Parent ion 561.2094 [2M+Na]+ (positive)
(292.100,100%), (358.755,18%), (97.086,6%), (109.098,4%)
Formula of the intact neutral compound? C13H19NO3S
Rings/DBs: 5
Groups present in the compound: methoxy; sulfonamide; benzene ring; pyrrolidine
Assigned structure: COc1cc(S(=O)(=O)N2CCCC2)c(C)cc1C
Identify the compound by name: 1-(5-methoxy-2,4-dimethylbenzenesulfonyl)pyrrolidine
Instrument: Bruker timsTOF Pro 2
Which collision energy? stepped 20/60 eV
Collision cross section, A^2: 285.4
